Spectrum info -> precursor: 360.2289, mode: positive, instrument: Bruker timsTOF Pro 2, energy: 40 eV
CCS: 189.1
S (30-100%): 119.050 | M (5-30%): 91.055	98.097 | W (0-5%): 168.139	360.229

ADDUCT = [M+H]+
FRAGMENTS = 119.050 C8H7O+, 98.097 C6H12N+, 91.055 C7H7+
FORMULA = C20H29N3O3
RDBE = 8
SMILES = C(=O)(CNC(=O)c1ccccc1C)NC1CCN(CC2CCOC2)CC1
NAME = 2-[(2-methylphenyl)formamido]-N-{1-[(oxolan-3-yl)methyl]piperidin-4-yl}acetamide
